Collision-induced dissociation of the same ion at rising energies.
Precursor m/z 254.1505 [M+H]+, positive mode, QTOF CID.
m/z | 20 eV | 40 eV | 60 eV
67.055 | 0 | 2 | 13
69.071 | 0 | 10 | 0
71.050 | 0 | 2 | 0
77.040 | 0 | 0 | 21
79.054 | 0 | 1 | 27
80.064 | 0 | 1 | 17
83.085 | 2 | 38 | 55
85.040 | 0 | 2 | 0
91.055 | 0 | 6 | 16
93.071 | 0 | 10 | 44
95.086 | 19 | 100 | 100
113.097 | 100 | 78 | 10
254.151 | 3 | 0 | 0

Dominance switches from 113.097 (C7H13O+) to 95.086 (C7H11+) across the collision energy range.
Main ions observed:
113.097 C7H13O+; 95.086 C7H11+; 93.071 C7H9+; 91.055 C7H7+; 83.085 C6H11+; 80.064 C6H8+; 79.054 C6H7+; 77.040 C6H5+
State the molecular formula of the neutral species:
C12H19N3O3
Canonical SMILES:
CCC1(C(=O)NCc2nc(C)no2)CCOCC1
